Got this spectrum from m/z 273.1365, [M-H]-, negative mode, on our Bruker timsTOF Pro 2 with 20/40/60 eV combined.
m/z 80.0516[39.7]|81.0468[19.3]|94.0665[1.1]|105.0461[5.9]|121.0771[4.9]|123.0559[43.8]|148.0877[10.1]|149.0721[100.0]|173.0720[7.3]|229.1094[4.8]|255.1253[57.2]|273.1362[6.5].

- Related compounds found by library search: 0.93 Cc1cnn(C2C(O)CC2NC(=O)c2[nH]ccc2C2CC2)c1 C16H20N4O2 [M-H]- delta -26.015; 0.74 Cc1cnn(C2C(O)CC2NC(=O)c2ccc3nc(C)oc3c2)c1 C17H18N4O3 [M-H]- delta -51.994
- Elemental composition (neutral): C14H18N4O2
- Which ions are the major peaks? 255.1253 C14H15N4O-, 149.0721 C8H9N2O-, 123.0559 C6H7N2O-, 81.0468 C4H5N2-, 80.0516 C5H6N-
- Can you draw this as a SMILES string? Cc1cnn(C2C(O)CC2NC(=O)c2[nH]ccc2C)c1
